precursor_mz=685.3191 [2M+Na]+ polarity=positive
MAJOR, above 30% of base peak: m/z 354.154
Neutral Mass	331.1644
Formula	C16H21N5O3
Instrument	Bruker timsTOF Pro 2
Collision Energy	40 eV
Ccs	246.6
